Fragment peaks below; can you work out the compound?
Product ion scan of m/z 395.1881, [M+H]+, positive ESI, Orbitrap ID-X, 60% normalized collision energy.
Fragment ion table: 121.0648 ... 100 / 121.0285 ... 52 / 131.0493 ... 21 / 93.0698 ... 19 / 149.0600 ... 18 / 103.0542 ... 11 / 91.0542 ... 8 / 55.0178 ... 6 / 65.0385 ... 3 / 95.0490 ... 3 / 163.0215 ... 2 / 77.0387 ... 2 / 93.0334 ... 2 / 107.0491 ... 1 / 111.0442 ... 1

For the [M+H]+ case the neutral comes to 395.1881 - 1.0073 = 394.1808 Da.
Taking C22H23FN4O2 from the 50 candidates at 5 ppm (+0.8 ppm error, RDBE 13).
What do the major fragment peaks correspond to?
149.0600 C9H9O2+, loss of C13H15FN4
131.0493 C9H7O+, loss of C13H17FN4O
121.0648 C8H9O+, loss of C14H15FN4O
121.0285 C7H5O2+, loss of C15H19FN4
103.0542 C8H7+, loss of C14H17FN4O2
93.0698 C7H9+, loss of C15H15FN4O2
91.0542 C7H7+, loss of C15H17FN4O2
Record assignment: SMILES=CCOc1ccccc1C(=O)N1CCN(c2nccn2-c2ccccc2F)CC1; formula=C22H23FN4O2
